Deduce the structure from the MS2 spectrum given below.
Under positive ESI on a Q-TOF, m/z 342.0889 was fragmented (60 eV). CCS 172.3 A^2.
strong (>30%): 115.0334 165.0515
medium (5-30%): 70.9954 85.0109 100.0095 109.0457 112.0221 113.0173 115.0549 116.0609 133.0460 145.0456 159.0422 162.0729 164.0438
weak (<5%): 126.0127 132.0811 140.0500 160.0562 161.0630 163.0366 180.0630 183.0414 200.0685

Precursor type [M+H]+; M(neutral) = 342.0889 - 1.0073 = 341.0816 Da.
Formula: C15H14F3N3OS, +1.9 ppm, RDBE 9 (one of 88 candidates at 10 ppm).
Annotated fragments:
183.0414 C10H6F3+, loss of C5H9N3OS
165.0515 C10H7F2+, loss of C5H8FN3OS
160.0562 C10H7FN+, loss of C5H8F2N2OS
159.0422 C8H6F3+, loss of C7H9N3OS
140.0500 C10H6N+, loss of C5H9F3N2OS
113.0173 C4H5N2S+, loss of C11H10F3NO
Structural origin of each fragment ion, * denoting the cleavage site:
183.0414 *C1CC1c1ccccc1C(F)(F)F
159.0422 *C(*)c1ccccc1C(F)(F)F
113.0173 *c1snnc1CC
What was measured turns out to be CCc1nnsc1C(=O)NC1CC1c1ccccc1C(F)(F)F, i.e. C15H14F3N3OS.
